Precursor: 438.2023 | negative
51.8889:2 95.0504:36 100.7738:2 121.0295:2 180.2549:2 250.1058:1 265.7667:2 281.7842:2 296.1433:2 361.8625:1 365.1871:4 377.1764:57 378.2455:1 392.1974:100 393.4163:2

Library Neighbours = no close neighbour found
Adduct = [M+HCOO]-
Formula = C23H27N3O3
Fragments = 392.1974 C23H26N3O3-, 365.1871 C22H25N2O3-, 95.0504 C6H7O-
Neutral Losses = CH2O2 (formic acid from the adduct) to 392.1974
Rdbe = 12
Smiles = CCn1cc(C(=O)N2CCC(NC(=O)c3cc(C)oc3C)CC2)c2ccccc21
Instrument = Bruker timsTOF Pro 2
Collision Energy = 40 eV
Ccs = 215.8
